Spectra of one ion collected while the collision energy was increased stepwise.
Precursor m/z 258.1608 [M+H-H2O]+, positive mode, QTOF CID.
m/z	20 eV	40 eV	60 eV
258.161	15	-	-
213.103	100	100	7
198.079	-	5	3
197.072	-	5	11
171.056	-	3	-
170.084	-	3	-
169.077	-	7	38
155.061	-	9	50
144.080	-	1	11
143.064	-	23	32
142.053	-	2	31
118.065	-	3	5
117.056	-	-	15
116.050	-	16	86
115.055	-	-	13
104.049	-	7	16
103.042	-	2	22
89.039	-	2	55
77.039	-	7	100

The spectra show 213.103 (C13H13N2O+) as the strongest signal at low energy, with 77.039 (C6H5+) taking its place at high energy.
Which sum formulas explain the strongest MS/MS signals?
213.103 C13H13N2O+, 197.072 C12H9N2O+, 144.080 C10H10N+, 116.050 C8H6N+, 115.055 C9H7+, 104.049 C7H6N+, 89.039 C7H5+, 77.039 C6H5+
Suggest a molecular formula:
C15H21N3O2
Output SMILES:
CCCc1noc(CNC(C)(CO)c2ccccc2)n1
